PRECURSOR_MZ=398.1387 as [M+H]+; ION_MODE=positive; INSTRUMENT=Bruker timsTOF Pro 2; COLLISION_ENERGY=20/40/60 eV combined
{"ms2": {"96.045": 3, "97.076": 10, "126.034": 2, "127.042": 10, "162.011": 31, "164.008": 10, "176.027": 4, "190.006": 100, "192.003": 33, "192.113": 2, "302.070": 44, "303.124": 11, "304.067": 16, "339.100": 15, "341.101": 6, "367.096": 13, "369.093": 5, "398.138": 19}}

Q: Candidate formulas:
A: C20H20ClN5O2 (+2.2 ppm), C14H21F6NO5 (-2.4 ppm), C22H20FNO5 (-2.8 ppm), C18H24NO7P (+6.0 ppm), C20H25ClFNO2S (+9.0 ppm); 136 CHNOPSFCl formulas within 10 ppm
Q: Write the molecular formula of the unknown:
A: C20H20ClN5O2
Q: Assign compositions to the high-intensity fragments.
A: 367.096 C19H16ClN4O2+; 339.100 C18H16ClN4O+; 302.070 C15H13ClN3O2+; 190.006 C10H5ClNO+; 162.011 C9H5ClN+
Q: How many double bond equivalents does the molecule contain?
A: 13
Q: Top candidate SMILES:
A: Cn1ncc(C2C(NC(=O)c3c(Cl)ccc4ccncc34)CC(=O)N2C)c1C
